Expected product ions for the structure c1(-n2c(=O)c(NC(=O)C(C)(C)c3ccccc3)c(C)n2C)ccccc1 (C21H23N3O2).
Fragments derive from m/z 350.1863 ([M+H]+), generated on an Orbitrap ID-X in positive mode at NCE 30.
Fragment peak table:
**>30%** 119.085 [C9H11+], 214.098 [C12H12N3O+]
**5-30%** 204.113 [C11H14N3O+], 332.176 [C21H22N3O+], 350.186 [C21H24N3O2+]
